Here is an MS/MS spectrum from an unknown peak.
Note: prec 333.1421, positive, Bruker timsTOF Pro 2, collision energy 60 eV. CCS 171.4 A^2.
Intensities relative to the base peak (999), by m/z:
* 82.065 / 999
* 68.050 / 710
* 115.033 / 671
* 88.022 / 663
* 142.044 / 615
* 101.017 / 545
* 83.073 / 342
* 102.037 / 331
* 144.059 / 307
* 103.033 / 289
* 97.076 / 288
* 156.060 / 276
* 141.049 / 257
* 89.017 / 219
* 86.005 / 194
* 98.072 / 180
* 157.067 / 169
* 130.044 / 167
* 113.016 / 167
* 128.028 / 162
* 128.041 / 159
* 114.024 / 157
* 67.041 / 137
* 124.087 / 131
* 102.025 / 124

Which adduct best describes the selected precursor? [M+H]+. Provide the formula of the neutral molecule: C13H24N4O2S2. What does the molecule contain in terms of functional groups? aniline nitrogen, sulfonamide. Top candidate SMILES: CCCCS(=O)(=O)N1CCCN(c2nc(CC)ns2)CC1.
